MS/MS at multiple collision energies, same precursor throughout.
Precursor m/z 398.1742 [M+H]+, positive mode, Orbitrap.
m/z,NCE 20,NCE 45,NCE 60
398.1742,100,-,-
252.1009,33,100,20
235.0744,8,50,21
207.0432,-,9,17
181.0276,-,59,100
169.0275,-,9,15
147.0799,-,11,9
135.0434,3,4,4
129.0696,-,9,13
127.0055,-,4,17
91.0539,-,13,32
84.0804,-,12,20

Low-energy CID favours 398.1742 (C21H25ClN5O+), whereas high-energy CID favours 181.0276 (C7H6ClN4+).
Annotate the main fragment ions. 252.1009 C11H15ClN5+; 235.0744 C11H12ClN4+; 207.0432 C9H8ClN4+; 181.0276 C7H6ClN4+; 169.0275 C6H6ClN4+; 147.0799 C10H11O+; 129.0696 C10H9+; 91.0539 C7H7+
Which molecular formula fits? C21H24ClN5O
Inferred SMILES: O=C(CCCc1ccccc1)NC1CCN(c2nnc3ccc(Cl)cn23)CC1
Identify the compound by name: N-(1-{6-CHLORO-[1,2,4]TRIAZOLO[4,3-A]PYRIDIN-3-YL}PIPERIDIN-4-YL)-4-PHENYLBUTANAMIDE
